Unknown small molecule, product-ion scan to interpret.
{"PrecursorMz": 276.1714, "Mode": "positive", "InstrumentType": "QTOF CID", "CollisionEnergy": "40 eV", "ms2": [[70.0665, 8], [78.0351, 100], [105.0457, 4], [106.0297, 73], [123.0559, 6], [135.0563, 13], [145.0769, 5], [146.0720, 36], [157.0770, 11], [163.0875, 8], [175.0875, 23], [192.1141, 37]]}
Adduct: [M+H]+
neutral_monoisotopic_mass: 275.1634
Formula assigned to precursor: C15H22N3O2+
Annotated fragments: 192.1141 C10H14N3O+; 106.0297 C6H4NO+; 78.0351 C5H4N+
Label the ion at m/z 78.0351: C5H4N+
Neutral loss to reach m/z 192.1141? C5H8O
Telltale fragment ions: 70.0665 = pyrrolinium (proline/pyrrolidine immonium)
Formula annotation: C15H21N3O2
How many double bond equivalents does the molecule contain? 7
Structural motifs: amide, pyridine, pyrrolidine
Predicted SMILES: c1ccc(C(=O)N2CCC(NC(=O)CCCC)C2)nc1
